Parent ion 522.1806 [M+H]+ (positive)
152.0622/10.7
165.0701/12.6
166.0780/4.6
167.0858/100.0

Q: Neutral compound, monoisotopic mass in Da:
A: 521.1717
Q: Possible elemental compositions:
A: C28H28ClN3O5 (+3.0 ppm), C24H24FN9O2S (-4.7 ppm), C18H38Cl2N5O4PS (-5.0 ppm); 207 CHNOPSFCl formulas within 5 ppm
Q: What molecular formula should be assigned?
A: C28H28ClN3O5
Q: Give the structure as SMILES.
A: O=C(COCC(=O)N1CCN(C(c2ccccc2)c2ccccc2)CC1)Nc1ccc(Cl)cc1C(=O)O
Q: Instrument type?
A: Orbitrap ID-X
Q: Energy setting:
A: NCE 60%
